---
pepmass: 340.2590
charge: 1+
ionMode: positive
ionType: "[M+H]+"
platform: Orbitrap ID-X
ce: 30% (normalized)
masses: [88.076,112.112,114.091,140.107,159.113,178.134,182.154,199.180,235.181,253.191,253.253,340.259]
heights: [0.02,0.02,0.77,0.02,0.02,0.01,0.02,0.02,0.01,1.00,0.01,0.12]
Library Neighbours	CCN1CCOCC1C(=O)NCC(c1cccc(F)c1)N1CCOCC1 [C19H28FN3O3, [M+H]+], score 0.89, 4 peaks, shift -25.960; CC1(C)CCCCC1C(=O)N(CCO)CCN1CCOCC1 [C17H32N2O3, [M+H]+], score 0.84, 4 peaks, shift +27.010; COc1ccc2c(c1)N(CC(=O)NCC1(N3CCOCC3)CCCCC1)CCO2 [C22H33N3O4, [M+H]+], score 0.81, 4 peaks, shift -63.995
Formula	C18H33N3O3
Fragments	253.191 C14H25N2O2+, 114.091 C6H12NO+
Smiles	O=C(CN1CCCC1CO)NCC1(N2CCOCC2)CCCCC1
